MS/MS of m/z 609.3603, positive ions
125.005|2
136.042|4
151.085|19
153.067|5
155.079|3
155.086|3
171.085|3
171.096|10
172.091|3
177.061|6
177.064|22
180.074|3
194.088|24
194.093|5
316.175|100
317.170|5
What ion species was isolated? [2M+Na]+
What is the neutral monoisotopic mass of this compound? 293.1852
What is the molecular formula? C14H23N5O2
Structure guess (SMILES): C1(=O)C(NC(=O)NC(C)c2cnn(CC)c2)CCCN1C
MS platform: Bruker timsTOF Pro 2
Energy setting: 60 eV
CCS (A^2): 241.4
